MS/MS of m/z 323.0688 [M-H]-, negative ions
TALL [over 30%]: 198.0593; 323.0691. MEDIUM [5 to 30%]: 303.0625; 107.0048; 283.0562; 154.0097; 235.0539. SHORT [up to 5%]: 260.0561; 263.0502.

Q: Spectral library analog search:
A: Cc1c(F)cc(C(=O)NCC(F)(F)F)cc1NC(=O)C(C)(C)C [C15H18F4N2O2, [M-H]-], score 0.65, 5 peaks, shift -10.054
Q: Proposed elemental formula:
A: C12H15F3N2O3S
Q: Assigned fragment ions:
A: 303.0625 C12H13F2N2O3S-, 283.0562 C12H12FN2O3S-, 235.0539 C11H11N2O2S-, 198.0593 C9H12NO2S-
Q: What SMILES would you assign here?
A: C(NC(=O)Cc1ccc(S(=O)(=O)NCC)cc1)C(F)(F)F
Q: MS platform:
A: Bruker timsTOF Pro 2
Q: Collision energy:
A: 20 eV
Q: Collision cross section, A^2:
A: 171.7
